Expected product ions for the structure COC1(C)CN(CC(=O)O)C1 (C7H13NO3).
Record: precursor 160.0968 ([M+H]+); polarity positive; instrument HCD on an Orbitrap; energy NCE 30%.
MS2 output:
m/z 160.097; abundance 24 | m/z 128.070; abundance 59 | m/z 114.091; abundance 65 | m/z 100.075; abundance 84 | m/z 88.039; abundance 21 | m/z 82.065; abundance 24 | m/z 73.064; abundance 3 | m/z 70.065; abundance 100 | m/z 60.044; abundance 26 | m/z 58.029; abundance 8 | m/z 55.054; abundance 13 | m/z 45.033; abundance 18 | m/z 44.049; abundance 22 | m/z 42.034; abundance 31
